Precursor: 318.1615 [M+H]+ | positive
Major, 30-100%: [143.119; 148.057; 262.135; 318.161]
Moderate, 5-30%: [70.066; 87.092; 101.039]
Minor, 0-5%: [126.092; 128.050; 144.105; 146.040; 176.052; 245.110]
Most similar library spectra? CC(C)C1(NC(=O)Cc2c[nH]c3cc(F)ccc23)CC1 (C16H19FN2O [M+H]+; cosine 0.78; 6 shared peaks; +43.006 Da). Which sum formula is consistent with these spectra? C17H20FN3O2. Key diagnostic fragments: 70.066 = pyrrolinium (proline/pyrrolidine immonium). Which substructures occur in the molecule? amide, benzene ring, indole, pyrrolidine, aryl fluoride. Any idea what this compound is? 2-(5-fluoro-1H-indol-3-yl)-N-(1-propanoylpyrrolidin-3-yl)acetamide. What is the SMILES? CCC(=O)N1CCC(NC(=O)Cc2c[nH]c3ccc(F)cc23)C1. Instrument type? Bruker timsTOF Pro 2. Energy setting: stepped 20/40/60 eV. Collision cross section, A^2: 169.6.
